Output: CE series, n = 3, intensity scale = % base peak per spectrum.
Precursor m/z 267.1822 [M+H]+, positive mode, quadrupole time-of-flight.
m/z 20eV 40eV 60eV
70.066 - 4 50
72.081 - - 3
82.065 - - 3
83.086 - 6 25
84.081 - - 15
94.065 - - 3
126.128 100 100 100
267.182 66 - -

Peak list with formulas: 126.128 C8H16N+; 84.081 C5H10N+; 83.086 C6H11+; 70.066 C4H8N+. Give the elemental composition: C13H22N4O2. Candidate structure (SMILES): Cc1nc(CNC(=O)C(C)N2C(C)CCC2C)no1.
